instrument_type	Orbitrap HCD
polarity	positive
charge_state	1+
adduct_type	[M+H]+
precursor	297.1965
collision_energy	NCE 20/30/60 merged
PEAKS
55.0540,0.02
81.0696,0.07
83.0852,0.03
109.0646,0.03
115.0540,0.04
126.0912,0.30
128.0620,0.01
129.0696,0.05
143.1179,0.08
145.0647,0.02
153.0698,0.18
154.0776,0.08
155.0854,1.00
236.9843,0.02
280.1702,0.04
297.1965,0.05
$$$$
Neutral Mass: 296.1889
Precursor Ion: C19H25N2O+
Fragments: 280.1702 C19H22NO+, 155.0854 C12H11+, 154.0776 C12H10+, 153.0698 C12H9+, 143.1179 C7H15N2O+, 129.0696 C10H9+, 126.0912 C7H12NO+, 81.0696 C6H9+
Neutral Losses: H3N (ammonia) to 280.1702
Formula: C19H24N2O
Groups: amide, primary amine, benzene ring
Smiles: CC(NC(=O)C1CCCC1CN)c1cccc2ccccc12
